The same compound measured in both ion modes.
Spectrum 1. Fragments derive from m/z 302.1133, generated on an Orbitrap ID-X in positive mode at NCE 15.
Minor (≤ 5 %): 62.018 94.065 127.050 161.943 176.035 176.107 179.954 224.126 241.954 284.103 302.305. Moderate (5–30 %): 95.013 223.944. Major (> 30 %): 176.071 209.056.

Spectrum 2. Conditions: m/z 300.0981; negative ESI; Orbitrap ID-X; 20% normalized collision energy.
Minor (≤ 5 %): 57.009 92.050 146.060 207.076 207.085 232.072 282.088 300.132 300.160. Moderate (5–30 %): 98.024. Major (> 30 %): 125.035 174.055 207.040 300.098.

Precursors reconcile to 301.1060 from 302.1133 as [M+H]+; 301.1054 from 300.0981 as [M-H]-.
FORMULA	C15H15N3O4
FRAGMENTS	from the [M+H]+ precursor, 209.056 C9H9N2O4+, 176.071 C10H10NO2+, 95.013 C5H3O2+
SMILES	O=C(CCC(=O)Nc1ccccc1)NNC(=O)c1ccco1
NAME	4-[2-(2-furoyl)hydrazino]-4-oxo-N-phenylbutanamide
